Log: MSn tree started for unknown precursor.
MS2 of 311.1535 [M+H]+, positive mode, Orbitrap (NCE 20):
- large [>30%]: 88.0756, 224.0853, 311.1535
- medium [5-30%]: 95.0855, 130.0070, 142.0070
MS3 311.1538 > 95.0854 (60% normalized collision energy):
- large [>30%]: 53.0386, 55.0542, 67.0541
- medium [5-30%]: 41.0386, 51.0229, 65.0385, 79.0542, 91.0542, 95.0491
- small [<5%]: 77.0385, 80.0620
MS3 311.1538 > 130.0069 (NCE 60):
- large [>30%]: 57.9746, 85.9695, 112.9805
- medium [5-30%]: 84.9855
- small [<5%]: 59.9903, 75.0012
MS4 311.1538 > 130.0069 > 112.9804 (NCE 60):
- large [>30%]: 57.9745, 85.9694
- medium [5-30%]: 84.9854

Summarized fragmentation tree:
C14H23N4O2S+ -(C7H12N4O2S)-> C7H11+
C14H23N4O2S+ -(C11H19NO)-> C3H4N3OS+ -(H3N)-> C3HN2OS+
Question: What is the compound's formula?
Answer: C14H22N4O2S
Question: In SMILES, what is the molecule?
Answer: O=C(NCC1(N2CCOCC2)CCCCC1)c1cnsn1
